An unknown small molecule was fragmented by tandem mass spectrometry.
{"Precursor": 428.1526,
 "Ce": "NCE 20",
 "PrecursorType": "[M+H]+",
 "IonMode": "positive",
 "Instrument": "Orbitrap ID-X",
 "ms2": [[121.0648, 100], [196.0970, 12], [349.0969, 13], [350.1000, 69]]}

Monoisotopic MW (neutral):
427.1453
Write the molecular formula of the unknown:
C23H25NO5S
Present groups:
amide, methoxy, benzene ring, thiophene
Output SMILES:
COc1ccc(CN(C(=O)Cc2cccs2)c2cc(OC)c(OC)c(OC)c2)cc1
Assigned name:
VII-31
